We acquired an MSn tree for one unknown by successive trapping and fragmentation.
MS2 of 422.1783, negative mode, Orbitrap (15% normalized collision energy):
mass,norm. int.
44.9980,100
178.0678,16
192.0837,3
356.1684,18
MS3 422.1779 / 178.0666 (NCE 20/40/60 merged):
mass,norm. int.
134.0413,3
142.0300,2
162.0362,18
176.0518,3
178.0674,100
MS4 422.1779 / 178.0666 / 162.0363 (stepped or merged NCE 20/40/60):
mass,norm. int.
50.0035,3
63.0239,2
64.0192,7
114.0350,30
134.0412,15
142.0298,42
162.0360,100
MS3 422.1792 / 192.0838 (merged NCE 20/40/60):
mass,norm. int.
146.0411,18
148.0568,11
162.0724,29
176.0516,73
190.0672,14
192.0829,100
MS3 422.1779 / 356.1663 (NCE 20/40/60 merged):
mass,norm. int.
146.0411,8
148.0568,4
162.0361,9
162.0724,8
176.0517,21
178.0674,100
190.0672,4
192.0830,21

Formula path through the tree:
C22H26F2NO5-, minus CH3FO2 gives C21H23FNO3-
Adduct: [M+HCOO]-
Formula: C21H25F2NO3
Smiles: N(CC(O)c1ccc(OC(C)C)cc1)C(=O)CC(C)c1ccc(F)cc1F
